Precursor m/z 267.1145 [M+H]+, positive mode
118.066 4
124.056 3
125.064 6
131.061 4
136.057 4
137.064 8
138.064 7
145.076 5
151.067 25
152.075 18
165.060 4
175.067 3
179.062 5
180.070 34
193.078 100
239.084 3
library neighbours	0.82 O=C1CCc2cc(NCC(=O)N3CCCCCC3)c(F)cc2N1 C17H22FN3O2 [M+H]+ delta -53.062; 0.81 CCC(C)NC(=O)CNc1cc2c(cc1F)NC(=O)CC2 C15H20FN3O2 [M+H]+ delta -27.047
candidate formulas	C13H15FN2O3 (+2.1 ppm), C10H20Cl2N4 (+2.7 ppm), C12H20ClFO3 (-4.8 ppm), C16H14N2O2 (+6.4 ppm); 21 CHNOPSFCl formulas within 10 ppm
formula	C13H15FN2O3
precursor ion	C13H16FN2O3+
fragments	193.078 C10H10FN2O+, 180.070 C9H9FN2O+, 151.067 C8H8FN2+
smiles	CCOC(=O)CNc1cc2c(cc1F)NC(=O)CC2
name	ethyl 2-[(7-fluoro-2-oxo-1,2,3,4-tetrahydroquinolin-6-yl)amino]acetate
instrument	Bruker timsTOF Pro 2
collision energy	40 eV
